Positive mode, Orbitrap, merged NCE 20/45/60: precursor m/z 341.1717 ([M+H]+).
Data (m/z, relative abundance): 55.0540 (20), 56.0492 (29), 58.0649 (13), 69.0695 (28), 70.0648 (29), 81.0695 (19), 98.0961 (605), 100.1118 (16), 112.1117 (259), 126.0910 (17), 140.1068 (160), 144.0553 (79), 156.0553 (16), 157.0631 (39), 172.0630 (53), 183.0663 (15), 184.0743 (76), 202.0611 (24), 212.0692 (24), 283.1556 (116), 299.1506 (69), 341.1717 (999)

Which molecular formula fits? C17H20N6O2
Compound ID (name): 4-{1-[2-(3-methylpiperidin-1-yl)-2-oxoethyl]-1H-benzimidazol-2-yl}-1,2,5-oxadiazol-3-amine
Top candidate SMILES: CC1CCCN(C(=O)Cn2c(-c3nonc3N)nc3ccccc32)C1
